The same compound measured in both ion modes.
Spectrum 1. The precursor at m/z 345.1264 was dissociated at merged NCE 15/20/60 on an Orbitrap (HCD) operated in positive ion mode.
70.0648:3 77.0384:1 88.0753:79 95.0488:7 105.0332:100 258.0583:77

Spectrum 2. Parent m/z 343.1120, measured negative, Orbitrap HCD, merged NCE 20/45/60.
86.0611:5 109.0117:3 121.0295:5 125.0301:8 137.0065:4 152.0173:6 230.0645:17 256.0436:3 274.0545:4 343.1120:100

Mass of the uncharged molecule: 344.1191 from 345.1264 as [M+H]+, 344.1193 from 343.1120 as [M-H]-.
Question: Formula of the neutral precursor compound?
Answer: C18H20N2O3S
Question: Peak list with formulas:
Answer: from the [M-H]- precursor, 230.0645 C13H12NOS-; 152.0173 C7H6NOS-; 137.0065 C7H5OS-; 125.0301 C6H7NS-; 86.0611 C4H8NO-
Question: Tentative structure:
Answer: Cc1sc(NC(=O)c2ccccc2)c(C(=O)N2CCOCC2)c1C
